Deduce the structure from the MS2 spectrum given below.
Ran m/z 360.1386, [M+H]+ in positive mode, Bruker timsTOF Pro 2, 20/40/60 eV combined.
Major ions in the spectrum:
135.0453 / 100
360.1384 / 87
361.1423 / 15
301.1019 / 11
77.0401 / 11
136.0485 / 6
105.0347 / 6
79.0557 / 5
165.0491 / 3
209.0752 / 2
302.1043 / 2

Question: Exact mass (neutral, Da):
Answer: 359.1304
Question: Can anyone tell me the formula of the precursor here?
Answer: C18H22N3O3S+
Question: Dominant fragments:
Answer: 301.1019 C16H17N2O2S+; 135.0453 C8H7O2+; 105.0347 C7H5O+; 79.0557 C6H7+; 77.0401 C6H5+
Question: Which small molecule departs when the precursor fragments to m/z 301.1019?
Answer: C2H5NO
Question: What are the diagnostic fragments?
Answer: 77.0401 = phenyl
Question: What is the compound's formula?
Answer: C18H21N3O3S
Question: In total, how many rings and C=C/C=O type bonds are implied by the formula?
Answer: 10
Question: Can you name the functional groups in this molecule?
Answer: amide; tertiary amine; benzene ring; pyrrolidine; thiazole
Question: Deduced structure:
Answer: C1N(Cc2cccc3c2OCO3)CCC1(NC(C)=O)c1nc(C)cs1
